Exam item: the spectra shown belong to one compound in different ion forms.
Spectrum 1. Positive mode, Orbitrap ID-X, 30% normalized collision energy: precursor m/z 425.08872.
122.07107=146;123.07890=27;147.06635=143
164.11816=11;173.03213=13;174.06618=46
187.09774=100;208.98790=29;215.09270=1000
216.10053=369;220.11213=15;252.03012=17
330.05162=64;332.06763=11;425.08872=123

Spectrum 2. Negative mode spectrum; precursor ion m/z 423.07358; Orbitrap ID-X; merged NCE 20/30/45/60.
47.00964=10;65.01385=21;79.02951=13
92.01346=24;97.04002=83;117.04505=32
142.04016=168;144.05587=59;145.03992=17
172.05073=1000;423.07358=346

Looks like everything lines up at 424.0814 from 425.08872 as [M+H]+; 424.0809 from 423.07358 as [M-H]- neutral.
1. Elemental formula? C18H15F3N4O3S
2. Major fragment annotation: from the [M-H]- precursor, 172.05073 C9H6N3O-; 144.05587 C8H6N3-; 142.04016 C8H4N3-; 117.04505 C7H5N2-
3. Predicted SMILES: O=S(=O)(NCCn1ccn2nc(-c3ccco3)cc12)c1ccc(C(F)(F)F)cc1
